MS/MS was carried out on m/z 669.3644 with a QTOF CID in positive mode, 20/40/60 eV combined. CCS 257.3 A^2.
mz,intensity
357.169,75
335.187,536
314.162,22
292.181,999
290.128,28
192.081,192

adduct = [2M+H]+
formula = C20H22N4O
fragments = 335.187 C20H23N4O+; 292.181 C19H22N3+; 192.081 C14H10N+
smiles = N#Cc1ccccc1-c1ccc(CN2CCCN(C(N)=O)CC2)cc1
